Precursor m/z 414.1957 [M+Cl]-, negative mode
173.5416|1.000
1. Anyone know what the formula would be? C23H29N3O2
2. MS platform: Orbitrap ID-X
3. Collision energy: stepped or merged NCE 15/20/60
